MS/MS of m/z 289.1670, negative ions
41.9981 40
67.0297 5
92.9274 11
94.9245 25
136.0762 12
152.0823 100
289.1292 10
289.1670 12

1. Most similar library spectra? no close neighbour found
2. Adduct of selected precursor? [M-H]-
3. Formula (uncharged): C15H22N4O2
4. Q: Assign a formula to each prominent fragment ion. 152.0823 C7H10N3O-; 136.0762 C8H10NO-; 67.0297 C3H3N2-; 41.9981 CNO-
5. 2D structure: Cc1noc(C)c1C(C)(C)NC(=O)c1cnn(C(C)C)c1
6. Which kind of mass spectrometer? Orbitrap ID-X
7. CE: stepped or merged NCE 20/30/60
